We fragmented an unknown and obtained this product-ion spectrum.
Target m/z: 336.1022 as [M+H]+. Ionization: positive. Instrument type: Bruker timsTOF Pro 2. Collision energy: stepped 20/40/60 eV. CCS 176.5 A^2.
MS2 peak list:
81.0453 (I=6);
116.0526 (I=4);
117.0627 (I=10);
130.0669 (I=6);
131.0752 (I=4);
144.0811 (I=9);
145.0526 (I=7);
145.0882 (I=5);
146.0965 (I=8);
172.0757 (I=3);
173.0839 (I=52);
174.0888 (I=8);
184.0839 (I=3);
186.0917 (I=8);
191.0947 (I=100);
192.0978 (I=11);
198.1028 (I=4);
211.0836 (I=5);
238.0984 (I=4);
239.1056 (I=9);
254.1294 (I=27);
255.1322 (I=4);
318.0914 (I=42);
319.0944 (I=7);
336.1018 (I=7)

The [M+H]+ assignment implies a neutral mass of 336.1022 - 1.0073 = 335.0949 Da.
For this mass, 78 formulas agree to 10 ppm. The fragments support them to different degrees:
C15H15ClFN5O 0.0 ppm, 84%
C12H18FN3O5S -0.6 ppm, 88%
C15H17N3O4S +2.8 ppm, 90%
Tie-break: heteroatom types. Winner C15H17N3O4S (+2.8 ppm, RDBE 9); runner-up C12H18FN3O5S needs more element kinds.
So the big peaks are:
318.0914 C15H16N3O3S+, loss of water (H2O)
191.0947 C11H13NO2+, loss of C4H5N2O2S
173.0839 C11H11NO+, loss of C4H7N2O3S
146.0965 C10H12N+, loss of C5H6N2O4S
144.0811 C10H10N+, loss of C5H8N2O4S
Taken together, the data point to Cn1nccc1S(=O)(=O)Nc1cc2c(cc1C(=O)O)CCCC2 (C15H17N3O4S).
